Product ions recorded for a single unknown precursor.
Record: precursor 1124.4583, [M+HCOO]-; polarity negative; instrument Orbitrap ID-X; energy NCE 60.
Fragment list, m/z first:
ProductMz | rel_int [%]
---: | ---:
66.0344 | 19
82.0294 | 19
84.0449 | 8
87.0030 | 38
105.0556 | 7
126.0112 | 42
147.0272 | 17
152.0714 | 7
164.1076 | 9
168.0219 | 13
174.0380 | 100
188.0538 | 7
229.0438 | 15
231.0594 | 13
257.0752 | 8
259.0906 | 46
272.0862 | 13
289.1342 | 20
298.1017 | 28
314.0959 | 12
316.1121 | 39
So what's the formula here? C57H70ClN7O10S. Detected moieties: amide, alcohol, aniline nitrogen, benzene ring, pyrrolidine, thiazole, aryl chloride. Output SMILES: CC(=O)N1c2ccc(-c3ccc(C(=O)NCCOCCOCCOCCOCC(=O)NC(C(=O)N4CC(O)CC4C(=O)NCc4ccc(-c5scnc5C)cc4)C(C)(C)C)cc3)cc2C(Nc2ccc(Cl)cc2)CC1C. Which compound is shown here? MZP-55.
